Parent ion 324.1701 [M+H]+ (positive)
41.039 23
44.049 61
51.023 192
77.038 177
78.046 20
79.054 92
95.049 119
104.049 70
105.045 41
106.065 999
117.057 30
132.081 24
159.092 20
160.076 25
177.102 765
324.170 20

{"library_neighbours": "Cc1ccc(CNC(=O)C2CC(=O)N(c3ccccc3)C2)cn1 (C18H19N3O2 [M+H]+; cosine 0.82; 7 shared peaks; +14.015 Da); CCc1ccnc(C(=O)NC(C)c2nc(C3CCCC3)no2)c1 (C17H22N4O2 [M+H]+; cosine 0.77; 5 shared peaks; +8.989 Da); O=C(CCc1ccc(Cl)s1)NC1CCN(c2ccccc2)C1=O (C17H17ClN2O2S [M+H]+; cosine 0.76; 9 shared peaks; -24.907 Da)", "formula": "C19H21N3O2", "fragments": "177.102 C10H13N2O+, 106.065 C7H8N+, 104.049 C7H6N+, 79.054 C6H7+, 77.038 C6H5+, 51.023 C4H3+, 44.049 C2H6N+", "diagnostic_ions": "77.038 = phenyl", "smiles": "Cc1cc(C)cc(NC(=O)NC2CCN(c3ccccc3)C2=O)c1", "name": "1-(3,5-DIMETHYLPHENYL)-3-(2-OXO-1-PHENYLPYRROLIDIN-3-YL)UREA", "instrument": "Orbitrap ID-X, MSn scans merged into one pseudo-MS2", "collision_energy": "stepped or merged NCE 15/20/40/60"}
